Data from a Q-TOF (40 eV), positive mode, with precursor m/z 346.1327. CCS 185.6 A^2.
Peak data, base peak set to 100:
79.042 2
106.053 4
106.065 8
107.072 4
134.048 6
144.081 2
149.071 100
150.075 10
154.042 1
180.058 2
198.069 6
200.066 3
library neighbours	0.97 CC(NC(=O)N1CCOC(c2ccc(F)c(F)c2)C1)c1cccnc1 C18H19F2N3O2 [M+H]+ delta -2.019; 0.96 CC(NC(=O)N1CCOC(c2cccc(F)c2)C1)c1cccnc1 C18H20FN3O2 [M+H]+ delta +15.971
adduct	[M+H]+
neutral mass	345.1244
candidate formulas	C13H17F2N5O4 (+1.6 ppm), C16H16F5N3 (-2.9 ppm), C18H20ClN3O2 (+3.0 ppm), C15H24Cl2F3N (+4.7 ppm), C11H17ClFN9O (+7.4 ppm); 64 CHNOPSFCl formulas within 10 ppm
formula	C18H20ClN3O2
name	2-(2-chlorophenyl)-N-[1-(pyridin-3-yl)ethyl]morpholine-4-carboxamide
smiles	CC(NC(=O)N1CCOC(c2ccccc2Cl)C1)c1cccnc1
